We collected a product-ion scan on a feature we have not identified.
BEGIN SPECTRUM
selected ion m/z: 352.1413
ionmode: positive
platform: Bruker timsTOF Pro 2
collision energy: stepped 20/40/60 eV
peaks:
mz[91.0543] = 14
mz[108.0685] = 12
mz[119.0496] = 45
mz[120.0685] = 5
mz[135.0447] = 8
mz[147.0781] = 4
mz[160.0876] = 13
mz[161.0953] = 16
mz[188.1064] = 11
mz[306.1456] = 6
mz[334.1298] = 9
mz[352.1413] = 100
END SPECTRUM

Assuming [M+H]+, what neutral mass results? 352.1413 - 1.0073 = 351.1340 Da.
Formula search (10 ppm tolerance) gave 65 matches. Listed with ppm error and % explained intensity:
C16H22N3O4P -2.2 ppm, 100%
C18H17N5O3 +2.5 ppm, 100%
C12H18N9O2P +5.5 ppm, 100%
Rather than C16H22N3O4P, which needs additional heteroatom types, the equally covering C18H17N5O3 is selected (+2.5 ppm, RDBE 13).
How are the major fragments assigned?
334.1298 C18H16N5O2+, loss of water (H2O)
306.1456 C18H18N4O+, loss of a nitro radical (NO2)
160.0876 C9H10N3+, loss of C9H8N2O3
120.0685 C7H8N2+, loss of C11H10N3O3
119.0496 C8H7O+, loss of C10H11N5O2
91.0543 C7H7+, loss of C11H11N5O3
Here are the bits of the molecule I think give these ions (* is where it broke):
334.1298 *[N+](=O)c1cc(C(=O)Nc2ccc(-n3nc(C)cc3C)nc2)ccc1C
306.1456 *c1cc(C(=O)Nc2ccc(-n3nc(C)cc3C)nc2)ccc1C
119.0496 *C(=O)c1ccc(C)c(*)c1
91.0543 *c1ccc(C)c(*)c1
On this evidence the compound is N-[6-(3,5-dimethyl-1H-pyrazol-1-yl)pyridin-3-yl]-4-methyl-3-nitrobenzamide (C18H17N5O3), SMILES Cc1cc(C)n(-c2ccc(NC(=O)c3ccc(C)c([N+](=O)[O-])c3)cn2)n1.
